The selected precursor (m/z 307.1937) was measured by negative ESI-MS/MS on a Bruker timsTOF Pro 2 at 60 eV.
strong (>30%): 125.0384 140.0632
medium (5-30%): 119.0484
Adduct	[M-H]-
Neutral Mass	308.2012
Candidate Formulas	C16H25FN4O (-0.9 ppm), C19H24N4 (+2.9 ppm), C18H29ClN2 (-3.1 ppm), C16H30F2OS (+7.9 ppm), C16H28N4S (-8.1 ppm); 16 CHNOPSFCl formulas within 10 ppm
Formula	C16H25FN4O
Fragments	140.0632 C6H7FN3-
Groups	amide, pyrimidine, aryl fluoride
Smiles	CCc1ncnc(NC2CCCC(C(=O)NC(C)C)C2)c1F
